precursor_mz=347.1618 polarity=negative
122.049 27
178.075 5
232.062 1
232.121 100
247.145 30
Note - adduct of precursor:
[M-H]-
Provide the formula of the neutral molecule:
C18H24N2O5
Fragment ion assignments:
247.145 C14H19N2O2-; 178.075 C9H10N2O2-
Q: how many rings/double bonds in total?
8
Which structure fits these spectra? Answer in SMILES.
COc1ccc(NC(=O)C(C)C(=O)O)cc1NC(=O)C1CCCCC1
MS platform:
Bruker timsTOF Pro 2
Which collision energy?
stepped 20/40/60 eV
Collision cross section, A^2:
256.3
